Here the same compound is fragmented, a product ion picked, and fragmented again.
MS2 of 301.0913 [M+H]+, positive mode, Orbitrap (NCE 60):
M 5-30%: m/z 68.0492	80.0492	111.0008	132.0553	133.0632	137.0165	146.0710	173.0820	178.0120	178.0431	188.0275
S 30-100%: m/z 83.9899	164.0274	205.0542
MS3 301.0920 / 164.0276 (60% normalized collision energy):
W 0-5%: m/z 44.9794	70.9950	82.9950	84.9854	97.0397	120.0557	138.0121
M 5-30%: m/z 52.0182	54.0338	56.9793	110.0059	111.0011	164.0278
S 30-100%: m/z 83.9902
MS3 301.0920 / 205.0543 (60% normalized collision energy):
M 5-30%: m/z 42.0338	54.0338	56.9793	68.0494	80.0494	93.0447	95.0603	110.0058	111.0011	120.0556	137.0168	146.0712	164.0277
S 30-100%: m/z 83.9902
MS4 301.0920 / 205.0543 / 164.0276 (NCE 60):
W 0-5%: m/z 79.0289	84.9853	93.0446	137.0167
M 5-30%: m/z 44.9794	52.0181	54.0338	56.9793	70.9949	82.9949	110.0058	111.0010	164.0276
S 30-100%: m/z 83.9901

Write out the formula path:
C15H14FN4S+, minus C6H5F gives C9H9N4S+, minus C2H3N gives C7H6N3S+
{"formula": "C15H13FN4S", "smiles": "Cc1cc(C)n(-c2nccnc2Sc2ccccc2F)n1", "name": "2-(3,5-dimethyl-1H-pyrazol-1-yl)-3-[(2-fluorophenyl)sulfanyl]pyrazine"}
